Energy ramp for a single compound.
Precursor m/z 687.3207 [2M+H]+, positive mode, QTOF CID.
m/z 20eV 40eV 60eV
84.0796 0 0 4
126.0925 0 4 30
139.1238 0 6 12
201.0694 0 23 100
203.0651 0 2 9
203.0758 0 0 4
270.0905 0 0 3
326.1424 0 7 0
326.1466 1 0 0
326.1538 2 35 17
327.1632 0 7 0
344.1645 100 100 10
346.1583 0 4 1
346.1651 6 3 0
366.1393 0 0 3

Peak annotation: 201.0694 C8H13N2O2S+, 139.1238 C8H15N2+, 126.0925 C7H12NO+
Predicted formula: C15H25N3O4S
In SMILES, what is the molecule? CCCCn1cc(S(=O)(=O)N2CCCC(CC(=O)O)C2)c(C)n1
Compound: 2-{1-[(1-butyl-3-methyl-1H-pyrazol-4-yl)sulfonyl]piperidin-3-yl}acetic acid
